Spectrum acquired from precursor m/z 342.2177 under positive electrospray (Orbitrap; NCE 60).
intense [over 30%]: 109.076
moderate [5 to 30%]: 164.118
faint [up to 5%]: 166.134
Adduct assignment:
[M+H]+
Mass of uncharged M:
341.2103
Possible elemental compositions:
C11H29FN7O2P (0.0 ppm), C20H27N3O2 (+0.3 ppm), C17H28FN3O3 (-3.1 ppm); 14 CHNOPSFCl formulas within 5 ppm
From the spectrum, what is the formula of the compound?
C20H27N3O2
Peak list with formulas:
164.118 C9H14N3+; 109.076 C6H9N2+
Annotated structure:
CC(C)c1ccc(OCC(=O)N2CCC(c3cncn3C)CC2)cc1
